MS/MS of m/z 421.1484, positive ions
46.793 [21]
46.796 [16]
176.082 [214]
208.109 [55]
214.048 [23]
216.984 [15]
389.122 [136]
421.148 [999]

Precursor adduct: [M+H]+. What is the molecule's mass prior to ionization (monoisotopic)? 420.1409. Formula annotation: C20H19F3N4O3. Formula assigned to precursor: C20H20F3N4O3+. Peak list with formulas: 389.122 C19H16F3N4O2+, 208.109 C10H14N3O2+, 176.082 C9H10N3O+. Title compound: DGAT1-IN-3. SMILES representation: COCCN(C)c1ccc(NC(=O)c2nc(-c3ccccc3)oc2C(F)(F)F)cn1. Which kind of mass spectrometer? Orbitrap ID-X. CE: NCE 20%.
